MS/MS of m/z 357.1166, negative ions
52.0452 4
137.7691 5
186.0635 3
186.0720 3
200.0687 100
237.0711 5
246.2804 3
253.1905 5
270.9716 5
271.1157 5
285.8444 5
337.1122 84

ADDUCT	[M-H]-
NEUTRAL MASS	358.1241
CANDIDATE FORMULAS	C18H16F2N4O2 (-0.7 ppm), C10H23FN6O3S2 (-5.1 ppm), C14H27ClO6S (+6.1 ppm); 91 CHNOPSFCl formulas within 10 ppm
FORMULA	C18H16F2N4O2
RDBE	12
GROUPS	amide, benzene ring
SMILES	Cc1nc(-c2cccc(NC(=O)Cc3ccccc3OC(F)F)c2)n[nH]1
INSTRUMENT	Bruker timsTOF Pro 2
COLLISION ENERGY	20 eV
CCS	204.1
